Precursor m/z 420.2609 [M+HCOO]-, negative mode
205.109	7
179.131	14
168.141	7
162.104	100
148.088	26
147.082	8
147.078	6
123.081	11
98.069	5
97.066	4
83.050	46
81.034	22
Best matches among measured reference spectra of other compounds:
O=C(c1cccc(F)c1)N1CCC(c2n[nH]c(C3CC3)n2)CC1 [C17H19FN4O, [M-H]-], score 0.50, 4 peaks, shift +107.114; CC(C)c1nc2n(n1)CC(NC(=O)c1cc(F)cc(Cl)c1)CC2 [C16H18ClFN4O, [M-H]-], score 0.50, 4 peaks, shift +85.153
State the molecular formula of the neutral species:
C20H33N5O2
Ion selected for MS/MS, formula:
C21H34N5O4-
Canonical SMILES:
CC(C)c1nnc2n1CC(NC(=O)N1CC(C)(C)OC3(CCCC3)C1)CC2
Instrument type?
Bruker timsTOF Pro 2
Energy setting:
60 eV
Collision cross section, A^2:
209.8
